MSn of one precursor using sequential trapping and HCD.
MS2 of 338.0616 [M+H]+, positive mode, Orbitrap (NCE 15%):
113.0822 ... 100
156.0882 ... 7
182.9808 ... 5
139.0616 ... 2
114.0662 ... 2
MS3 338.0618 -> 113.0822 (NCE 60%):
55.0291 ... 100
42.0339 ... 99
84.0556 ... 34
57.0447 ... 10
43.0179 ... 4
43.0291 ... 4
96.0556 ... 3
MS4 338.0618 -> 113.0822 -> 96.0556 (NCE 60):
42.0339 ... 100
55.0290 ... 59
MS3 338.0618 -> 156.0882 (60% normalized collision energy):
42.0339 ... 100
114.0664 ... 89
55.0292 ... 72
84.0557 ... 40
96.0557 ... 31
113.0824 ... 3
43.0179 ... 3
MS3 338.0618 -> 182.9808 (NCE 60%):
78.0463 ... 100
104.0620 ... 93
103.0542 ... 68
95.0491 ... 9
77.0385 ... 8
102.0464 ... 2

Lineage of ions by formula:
C13H17BrN5O+ -(C9H8BrNO)-> C4H9N4+ -(H3N)-> C4H6N3+
C13H17BrN5O+ -(C8H7Br)-> C5H10N5O+
C13H17BrN5O+ -(C5H9N5O)-> C8H8Br+
From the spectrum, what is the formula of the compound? C13H16BrN5O. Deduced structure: Cc1nc(CNC(=O)NC(C)c2ccc(Br)cc2)n[nH]1. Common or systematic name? 1-[1-(4-bromophenyl)ethyl]-3-[(3-methyl-1H-1,2,4-triazol-5-yl)methyl]urea.
